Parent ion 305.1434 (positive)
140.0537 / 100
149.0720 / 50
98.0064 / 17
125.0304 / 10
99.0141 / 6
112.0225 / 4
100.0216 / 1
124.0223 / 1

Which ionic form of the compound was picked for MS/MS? [M+H]+. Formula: C15H20N4OS. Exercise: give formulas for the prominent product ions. 149.0720 C8H9N2O+; 140.0537 C7H10NS+; 125.0304 C6H7NS+. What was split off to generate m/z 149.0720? C7H12N2S. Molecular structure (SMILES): CCC(C)(NC(=O)c1cc(C2CC2)n(C)n1)c1nccs1. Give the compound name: 5-cyclopropyl-1-methyl-N-[2-(1,3-thiazol-2-yl)butan-2-yl]-1H-pyrazole-3-carboxamide. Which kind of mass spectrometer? Bruker timsTOF Pro 2. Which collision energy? 40 eV. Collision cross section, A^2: 174.0.
